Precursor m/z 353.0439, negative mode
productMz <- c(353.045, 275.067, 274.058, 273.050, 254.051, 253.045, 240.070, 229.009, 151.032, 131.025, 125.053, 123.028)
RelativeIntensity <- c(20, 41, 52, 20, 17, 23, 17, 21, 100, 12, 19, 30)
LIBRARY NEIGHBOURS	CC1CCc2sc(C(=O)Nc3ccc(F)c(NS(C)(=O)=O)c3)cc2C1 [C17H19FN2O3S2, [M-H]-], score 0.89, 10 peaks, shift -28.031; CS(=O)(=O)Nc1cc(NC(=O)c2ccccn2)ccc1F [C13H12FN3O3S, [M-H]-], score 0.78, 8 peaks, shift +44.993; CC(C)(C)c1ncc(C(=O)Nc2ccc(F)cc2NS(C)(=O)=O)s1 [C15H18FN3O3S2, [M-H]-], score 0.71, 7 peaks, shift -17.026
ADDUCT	[M-H]-
NEUTRAL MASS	354.0508
FORMULA	C15H15FN2O3S2
SMILES	CS(=O)(=O)Nc1cc(NC(=O)c2cc3c(s2)CCC3)ccc1F
NAME	N-(4-fluoro-3-methanesulfonamidophenyl)-4H,5H,6H-cyclopenta[b]thiophene-2-carboxamide
INSTRUMENT	Bruker timsTOF Pro 2
COLLISION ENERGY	40 eV
CCS	185.6
